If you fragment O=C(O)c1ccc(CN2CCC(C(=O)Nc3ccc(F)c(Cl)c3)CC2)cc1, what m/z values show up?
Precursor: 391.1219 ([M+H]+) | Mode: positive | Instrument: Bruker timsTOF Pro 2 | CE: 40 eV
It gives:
strong, >30%: m/z 135.045 246.113
medium, 5-30%: m/z 107.050 218.118
weak, <5%: m/z 82.066 216.103 228.103 229.110
Collision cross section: 197.3
